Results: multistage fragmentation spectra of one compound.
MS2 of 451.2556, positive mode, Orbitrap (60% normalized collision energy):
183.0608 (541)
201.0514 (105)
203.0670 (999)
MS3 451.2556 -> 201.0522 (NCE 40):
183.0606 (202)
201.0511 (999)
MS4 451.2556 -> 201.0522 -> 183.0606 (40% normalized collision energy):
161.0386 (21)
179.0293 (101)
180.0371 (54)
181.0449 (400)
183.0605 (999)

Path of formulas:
C28H33F2N2O+ -(C15H26N2O)-> C13H7F2+
1. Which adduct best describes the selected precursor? [M+H]+
2. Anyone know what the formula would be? C28H32F2N2O
3. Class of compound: Diphenylmethanes
4. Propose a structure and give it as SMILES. Fc1ccc(C(OCCN2CCN(CCCc3ccccc3)CC2)c2ccc(F)cc2)cc1
5. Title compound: Vanoxerine
